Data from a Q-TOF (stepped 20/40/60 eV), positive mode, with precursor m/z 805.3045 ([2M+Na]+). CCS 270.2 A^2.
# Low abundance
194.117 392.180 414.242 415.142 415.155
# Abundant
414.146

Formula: C19H25N3O4S
Smiles: CCC(=O)N1CC2OC(=O)N(C3CCN(C(=O)c4ccc(C)s4)CC3)C2C1
